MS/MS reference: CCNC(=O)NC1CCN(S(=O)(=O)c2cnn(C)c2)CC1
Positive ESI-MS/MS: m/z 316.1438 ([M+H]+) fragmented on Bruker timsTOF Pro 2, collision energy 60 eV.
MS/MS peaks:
data <- data.frame(MZ = c(81.0452, 82.0651, 97.0401, 109.0510, 145.0069),
  intensity = c(15, 5, 24, 3, 100),
  label = c("C4H5N2+", "C5H8N+", "C4H5N2O+", NA, "C4H5N2O2S+"))
Ion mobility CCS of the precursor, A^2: 170.7
